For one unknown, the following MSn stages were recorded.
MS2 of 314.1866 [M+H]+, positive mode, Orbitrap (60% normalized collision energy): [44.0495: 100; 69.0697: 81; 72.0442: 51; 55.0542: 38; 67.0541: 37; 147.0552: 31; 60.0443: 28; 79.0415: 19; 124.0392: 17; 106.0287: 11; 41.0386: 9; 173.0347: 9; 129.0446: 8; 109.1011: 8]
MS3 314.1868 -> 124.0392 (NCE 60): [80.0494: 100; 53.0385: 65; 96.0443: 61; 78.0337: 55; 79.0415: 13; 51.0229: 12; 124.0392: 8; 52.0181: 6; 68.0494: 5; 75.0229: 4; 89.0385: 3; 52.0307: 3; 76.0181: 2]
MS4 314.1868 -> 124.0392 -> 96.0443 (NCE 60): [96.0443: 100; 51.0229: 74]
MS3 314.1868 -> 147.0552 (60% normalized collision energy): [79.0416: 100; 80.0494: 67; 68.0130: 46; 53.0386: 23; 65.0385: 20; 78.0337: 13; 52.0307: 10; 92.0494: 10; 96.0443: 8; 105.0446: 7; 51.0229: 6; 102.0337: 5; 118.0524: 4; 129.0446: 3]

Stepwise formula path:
C18H24N3O2+ -(C12H18N2)-> C6H6NO2+ -(CO)-> C5H6NO+
C18H24N3O2+ -(C10H17NO)-> C8H7N2O+
Q: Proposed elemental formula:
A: C18H23N3O2
Q: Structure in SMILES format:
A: o1nc(C(=O)N(C)CCC2CCCCC2)cc1-c1cccnc1
